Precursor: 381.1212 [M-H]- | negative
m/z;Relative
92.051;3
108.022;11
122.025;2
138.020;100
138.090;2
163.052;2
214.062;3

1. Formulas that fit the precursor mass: C12H24ClN6O4P (-0.1 ppm), C19H18N4O5 (+2.0 ppm), C13H23ClN4O7 (+7.7 ppm), C12H25ClF2N2O7 (-8.8 ppm), C18H23ClF4O2 (-9.9 ppm); 137 CHNOPSFCl formulas within 10 ppm
2. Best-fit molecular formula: C19H18N4O5
3. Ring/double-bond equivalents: 13
4. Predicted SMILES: c1(OCC(=O)Nc2c(C)n(C)n(-c3ccccc3)c2=O)ccc([N+](=O)[O-])cc1
5. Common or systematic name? N-(1,5-dimethyl-3-oxo-2-phenyl-2,3-dihydro-1H-pyrazol-4-yl)-2-(4-nitrophenoxy)acetamide
6. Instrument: Bruker timsTOF Pro 2
7. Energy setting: 40 eV
8. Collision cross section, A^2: 196.6
